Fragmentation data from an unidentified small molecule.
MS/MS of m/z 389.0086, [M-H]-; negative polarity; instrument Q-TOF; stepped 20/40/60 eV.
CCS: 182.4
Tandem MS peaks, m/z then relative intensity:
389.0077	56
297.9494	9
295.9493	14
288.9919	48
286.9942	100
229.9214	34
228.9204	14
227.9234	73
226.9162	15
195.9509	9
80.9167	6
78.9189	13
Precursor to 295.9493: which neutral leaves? C6H7N
Diagnostic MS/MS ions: 78.9189 = bromide
Formula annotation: C16H15BrN4OS
Assigned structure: CCC(Sc1nc2cc(Br)cnc2[nH]1)C(=O)Nc1ccccc1
